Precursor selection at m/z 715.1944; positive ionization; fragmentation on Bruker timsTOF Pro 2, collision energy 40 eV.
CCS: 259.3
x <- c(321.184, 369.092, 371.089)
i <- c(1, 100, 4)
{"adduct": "[2M+Na]+", "formula": "C14H22N2O4S2"}
